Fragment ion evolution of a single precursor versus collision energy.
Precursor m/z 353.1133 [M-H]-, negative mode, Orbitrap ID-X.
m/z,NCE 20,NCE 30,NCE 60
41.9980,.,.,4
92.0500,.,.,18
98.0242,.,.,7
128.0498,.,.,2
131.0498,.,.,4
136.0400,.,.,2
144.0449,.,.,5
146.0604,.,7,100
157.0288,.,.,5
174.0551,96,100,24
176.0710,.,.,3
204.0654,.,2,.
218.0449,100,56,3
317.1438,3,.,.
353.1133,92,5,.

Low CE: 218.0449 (C11H8NO4-) most intense. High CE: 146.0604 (C9H8NO-) most intense.
FRAGMENTS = 218.0449 C11H8NO4-, 174.0551 C10H8NO2-, 146.0604 C9H8NO-, 92.0500 C6H6N-
FORMULA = C19H18N2O5
SMILES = COc1cccc(N2CC(C(=O)Nc3cccc(C(=O)O)c3)CC2=O)c1
